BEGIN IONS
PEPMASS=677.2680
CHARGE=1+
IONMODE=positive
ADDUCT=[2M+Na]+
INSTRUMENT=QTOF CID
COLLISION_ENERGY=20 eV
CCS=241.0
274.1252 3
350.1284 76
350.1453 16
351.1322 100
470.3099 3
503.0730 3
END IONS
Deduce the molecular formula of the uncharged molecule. C18H18FN3O2
